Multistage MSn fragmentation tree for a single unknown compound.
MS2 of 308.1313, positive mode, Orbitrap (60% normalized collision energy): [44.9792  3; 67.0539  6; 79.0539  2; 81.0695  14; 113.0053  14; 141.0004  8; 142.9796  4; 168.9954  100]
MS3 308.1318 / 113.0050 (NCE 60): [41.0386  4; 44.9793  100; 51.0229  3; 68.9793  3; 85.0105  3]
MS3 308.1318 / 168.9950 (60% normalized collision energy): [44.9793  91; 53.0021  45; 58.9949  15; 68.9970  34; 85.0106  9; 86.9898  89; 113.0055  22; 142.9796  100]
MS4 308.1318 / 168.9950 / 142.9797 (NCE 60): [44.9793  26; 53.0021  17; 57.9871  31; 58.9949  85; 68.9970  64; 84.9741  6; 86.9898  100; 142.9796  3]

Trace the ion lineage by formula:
C16H22NO3S+, minus C11H17NO2 gives C5H5OS+
C16H22NO3S+, minus C9H17N gives C7H5O3S+, minus C2H2 gives C5H3O3S+
Adduct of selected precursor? [M+H]+. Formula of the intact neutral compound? C16H21NO3S. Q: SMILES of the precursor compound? CC1CC2CCCCC2N1C(=O)c1scc2c1OCCO2.
